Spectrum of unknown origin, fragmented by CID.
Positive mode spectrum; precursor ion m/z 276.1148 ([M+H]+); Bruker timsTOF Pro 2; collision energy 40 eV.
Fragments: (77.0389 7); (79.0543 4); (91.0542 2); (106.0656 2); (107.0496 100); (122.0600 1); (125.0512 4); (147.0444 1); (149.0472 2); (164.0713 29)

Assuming [M+H]+, what neutral mass results? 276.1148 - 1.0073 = 275.1075 Da.
Candidates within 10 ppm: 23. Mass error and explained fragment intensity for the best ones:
C15H18NO2P 0.0 ppm, 100%
C7H14FN9S -0.6 ppm, 100%
C14H14FN3O2 +1.9 ppm, 100%
C11H15F2N3O3 -2.3 ppm, 99%
C9H15ClFN7 +5.0 ppm, 100%
Both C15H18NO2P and C14H14FN3O2 rationalize the MS/MS pattern to the same extent, and the correct formula is C14H14FN3O2 (+1.9 ppm, RDBE 9).
Consistent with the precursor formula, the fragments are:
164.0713 C9H10NO2+, loss of C5H5FN2
125.0512 C6H6FN2+, loss of C8H9NO2
107.0496 C7H7O+, loss of C7H8FN3O
79.0543 C6H7+, loss of C8H8FN3O2
77.0389 C6H5+, loss of C8H10FN3O2; phenyl
Structure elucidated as c1ccc(CNc2ncccc2F)cc1OCC(N)=O; its formula is C14H14FN3O2.
